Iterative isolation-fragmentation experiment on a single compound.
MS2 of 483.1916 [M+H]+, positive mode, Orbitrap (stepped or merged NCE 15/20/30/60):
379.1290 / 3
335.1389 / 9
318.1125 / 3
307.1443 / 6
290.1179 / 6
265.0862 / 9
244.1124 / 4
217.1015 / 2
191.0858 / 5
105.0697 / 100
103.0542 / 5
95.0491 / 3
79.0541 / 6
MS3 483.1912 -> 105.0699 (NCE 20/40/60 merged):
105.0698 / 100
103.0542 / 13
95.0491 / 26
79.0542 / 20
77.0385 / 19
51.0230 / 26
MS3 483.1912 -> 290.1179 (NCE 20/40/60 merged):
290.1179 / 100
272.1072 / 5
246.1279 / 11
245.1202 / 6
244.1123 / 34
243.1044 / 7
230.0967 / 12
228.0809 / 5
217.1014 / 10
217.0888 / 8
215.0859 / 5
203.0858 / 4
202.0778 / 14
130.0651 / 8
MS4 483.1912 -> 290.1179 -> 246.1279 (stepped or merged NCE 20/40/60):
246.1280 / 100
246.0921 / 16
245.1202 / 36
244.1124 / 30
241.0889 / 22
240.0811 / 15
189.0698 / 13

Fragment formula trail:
C29H27N2O5+ -(C21H18N2O5)-> C8H9+
C29H27N2O5+ -(C10H11NO3)-> C19H16NO2+ -(CO2)-> C18H16N+
Q: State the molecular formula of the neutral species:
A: C29H26N2O5
Q: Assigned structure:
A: Cc1noc(-c2ccc(-c3ccc(C4(C(=O)O)CC4)cc3)cc2)c1NC(=O)OC(C)c1ccccc1
